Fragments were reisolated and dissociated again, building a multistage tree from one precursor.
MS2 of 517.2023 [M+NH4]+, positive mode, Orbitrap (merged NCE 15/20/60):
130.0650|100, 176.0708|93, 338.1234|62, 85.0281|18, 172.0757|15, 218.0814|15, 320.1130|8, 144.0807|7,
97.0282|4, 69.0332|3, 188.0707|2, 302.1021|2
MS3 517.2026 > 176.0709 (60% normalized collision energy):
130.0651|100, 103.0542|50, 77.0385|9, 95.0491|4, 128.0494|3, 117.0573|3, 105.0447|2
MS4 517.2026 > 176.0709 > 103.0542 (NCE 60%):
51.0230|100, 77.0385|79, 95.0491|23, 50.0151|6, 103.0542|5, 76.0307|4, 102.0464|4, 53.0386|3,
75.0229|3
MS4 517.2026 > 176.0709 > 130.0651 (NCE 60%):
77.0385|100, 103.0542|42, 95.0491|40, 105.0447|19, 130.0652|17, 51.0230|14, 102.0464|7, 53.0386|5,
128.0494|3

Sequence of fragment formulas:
C22H33N2O12+ -(C12H23NO10)-> C10H10NO2+ -(CH2O2)-> C9H8N+
FORMULA	C22H29NO12
SMILES	O=C(O)Cc1cn(C2OC(CO)C(O)C(O)C2OC2OC(CO)C(O)C(O)C2O)c2ccccc12
